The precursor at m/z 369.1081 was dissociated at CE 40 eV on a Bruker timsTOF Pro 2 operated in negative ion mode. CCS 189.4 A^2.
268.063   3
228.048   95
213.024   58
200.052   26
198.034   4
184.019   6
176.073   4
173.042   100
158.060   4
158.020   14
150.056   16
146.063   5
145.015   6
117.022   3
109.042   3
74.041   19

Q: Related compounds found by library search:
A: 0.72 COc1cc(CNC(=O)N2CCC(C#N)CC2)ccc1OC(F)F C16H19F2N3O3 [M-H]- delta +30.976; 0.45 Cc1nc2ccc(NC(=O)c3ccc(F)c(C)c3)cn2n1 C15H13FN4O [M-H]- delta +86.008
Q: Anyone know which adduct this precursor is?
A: [M+HCOO]-
Q: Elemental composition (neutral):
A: C13H16F4N2O3
Q: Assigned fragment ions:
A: 200.052 C9H8F2NO2-; 173.042 C8H7F2O2-; 150.056 C8H8NO2-; 74.041 C3H5FN-
Q: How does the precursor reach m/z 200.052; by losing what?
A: C5H9F2NO3
Q: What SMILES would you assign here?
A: COc1cc(CNC(=O)N(C)CC(F)F)ccc1OC(F)F
Q: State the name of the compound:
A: 3-(2,2-difluoroethyl)-1-{[4-(difluoromethoxy)-3-methoxyphenyl]methyl}-3-methylurea
